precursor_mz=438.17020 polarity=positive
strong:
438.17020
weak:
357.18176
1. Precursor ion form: [M+H]+
2. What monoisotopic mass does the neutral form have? 437.1634
3. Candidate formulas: C21H23N7O2S (-1.1 ppm), C16H29ClF4N3O2P (+1.6 ppm), C18H29FNO8P (+3.3 ppm), C19H22F3N7S (+4.5 ppm); 95 CHNOPSFCl formulas within 5 ppm
4. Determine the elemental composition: C21H23N7O2S
5. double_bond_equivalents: 14
6. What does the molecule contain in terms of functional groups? aniline nitrogen, sulfonamide, benzene ring, pyrazole, pyrimidine
7. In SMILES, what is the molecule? Cc1ccc(Nc2nccc(N(C)c3ccc4c(C)n(C)nc4c3)n2)cc1S(N)(=O)=O
8. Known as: Pazopanib
9. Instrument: Orbitrap ID-X
10. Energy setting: NCE 20%
